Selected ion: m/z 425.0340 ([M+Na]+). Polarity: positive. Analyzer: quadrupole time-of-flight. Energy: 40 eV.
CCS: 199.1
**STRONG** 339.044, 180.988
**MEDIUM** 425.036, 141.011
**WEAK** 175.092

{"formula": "C19H15ClN2O4S", "smiles": "CCOC(=O)c1c(C)oc2ncn(Cc3sc4ccccc4c3Cl)c(=O)c12", "name": "ethyl 3-[(3-chloro-1-benzothiophen-2-yl)methyl]-6-methyl-4-oxo-3H,4H-furo[2,3-d]pyrimidine-5-carboxylate"}
